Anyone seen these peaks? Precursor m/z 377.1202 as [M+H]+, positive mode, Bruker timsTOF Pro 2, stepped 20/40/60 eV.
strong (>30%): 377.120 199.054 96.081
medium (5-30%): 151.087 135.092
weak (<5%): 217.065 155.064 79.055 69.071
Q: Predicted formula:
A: C16H17FN6O2S
Q: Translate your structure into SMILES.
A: CC1CCCc2nc(S(=O)(=O)Nc3ncn(-c4ccc(F)cc4)n3)cn21
Q: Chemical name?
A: N-[1-(4-fluorophenyl)-1H-1,2,4-triazol-3-yl]-5-methyl-5H,6H,7H,8H-imidazo[1,2-a]pyridine-2-sulfonamide
